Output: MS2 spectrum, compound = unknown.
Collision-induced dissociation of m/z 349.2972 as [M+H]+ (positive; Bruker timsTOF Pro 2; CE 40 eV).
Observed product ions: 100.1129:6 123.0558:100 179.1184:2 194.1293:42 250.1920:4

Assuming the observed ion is [M+H]+, M is 349.2972 - 1.0073 = 348.2899 Da.
How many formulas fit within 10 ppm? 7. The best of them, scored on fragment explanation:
C20H36N4O +2.9 ppm, 96%
C19H40O5 +6.7 ppm, 0%
C13H33FN10 +7.3 ppm, 0%
Anyone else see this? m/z 123.0558 fits C6H7N2O+ from C20H36N4O but nothing from C19H40O5.
Fragment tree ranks C20H36N4O first (+2.9 ppm, RDBE 5).
Annotated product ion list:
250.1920 C14H24N3O+, loss of C6H13N
194.1293 C10H16N3O+, loss of C10H21N
123.0558 C6H7N2O+, loss of C14H30N2
100.1129 C6H14N+, loss of C14H23N3O
Formula C20H36N4O - structure CCc1c(C(=O)NCC(C)(C)N2CCCC(C)C2)cnn1C(C)(C)C.
